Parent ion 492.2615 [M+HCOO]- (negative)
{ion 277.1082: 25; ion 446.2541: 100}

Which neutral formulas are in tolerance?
C26H33N5O2 (-0.3 ppm), C15H38FN7O5S (-1.4 ppm), C23H39F2NO3S (+3.2 ppm), C15H35F2N7O6 (+3.6 ppm), C20H38ClN5O4 (+4.6 ppm); 37 CHNOPSFCl formulas within 5 ppm
Predicted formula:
C26H33N5O2
Connectivity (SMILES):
CC(C)C1CCC(C(=O)NC(Cc2ccccc2)C(=O)NCc2nnc3ccccn23)CC1
MS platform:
Orbitrap ID-X
Collision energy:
20% (normalized)
